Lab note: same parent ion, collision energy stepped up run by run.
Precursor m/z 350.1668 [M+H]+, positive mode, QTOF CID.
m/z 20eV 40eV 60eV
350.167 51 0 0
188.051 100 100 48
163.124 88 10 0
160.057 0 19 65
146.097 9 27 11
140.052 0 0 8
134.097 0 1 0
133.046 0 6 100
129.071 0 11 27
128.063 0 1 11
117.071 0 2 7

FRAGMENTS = 188.051 C11H7FNO+; 160.057 C10H7FN+
FORMULA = C21H20FN3O
SMILES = NC1CN(C(=O)c2c[nH]cc2-c2ccc(F)cc2)CC1c1ccccc1
